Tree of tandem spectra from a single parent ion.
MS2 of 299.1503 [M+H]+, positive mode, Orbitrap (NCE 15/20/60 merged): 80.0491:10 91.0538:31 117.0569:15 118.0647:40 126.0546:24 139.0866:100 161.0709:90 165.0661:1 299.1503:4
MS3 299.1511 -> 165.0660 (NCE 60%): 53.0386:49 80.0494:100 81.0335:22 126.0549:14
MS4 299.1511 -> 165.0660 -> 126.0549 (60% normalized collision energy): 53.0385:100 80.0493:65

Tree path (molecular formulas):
C16H19N4O2+ -(C8H10N2)-> C8H9N2O2+ -(C2HN)-> C6H8NO2+
- What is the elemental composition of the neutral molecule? C16H18N4O2
- Translate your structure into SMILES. CN(Cc1cccc(=O)[nH]1)C(=O)Nc1cccc(C2CC2)n1
